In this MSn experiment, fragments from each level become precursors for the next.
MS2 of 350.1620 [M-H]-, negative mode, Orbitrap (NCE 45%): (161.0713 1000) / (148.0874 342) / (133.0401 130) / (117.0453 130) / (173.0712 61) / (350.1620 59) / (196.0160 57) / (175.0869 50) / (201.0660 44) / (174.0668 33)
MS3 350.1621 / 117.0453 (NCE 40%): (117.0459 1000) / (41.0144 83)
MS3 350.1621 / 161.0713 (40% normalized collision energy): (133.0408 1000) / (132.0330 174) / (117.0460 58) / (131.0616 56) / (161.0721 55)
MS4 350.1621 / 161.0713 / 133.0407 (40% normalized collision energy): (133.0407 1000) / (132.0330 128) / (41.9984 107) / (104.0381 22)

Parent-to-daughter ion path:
C19H20N5O2-, minus C12H15N3O2 gives C7H5N2-
C19H20N5O2-, minus C10H11N3O gives C9H9N2O-, minus C2H4 gives C7H5N2O-
1. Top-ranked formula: C19H21N5O2
2. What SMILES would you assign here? CCn1c(=O)n(CC(=O)Nc2cnc(CC3CC3)nc2)c2ccccc21
